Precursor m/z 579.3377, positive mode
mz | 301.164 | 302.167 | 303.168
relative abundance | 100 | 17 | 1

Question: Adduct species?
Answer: [2M+Na]+
Question: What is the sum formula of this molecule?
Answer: C14H22N4O2
Question: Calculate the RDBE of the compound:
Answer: 6
Question: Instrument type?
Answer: Bruker timsTOF Pro 2
Question: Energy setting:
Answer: 40 eV
Question: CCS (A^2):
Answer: 240.2
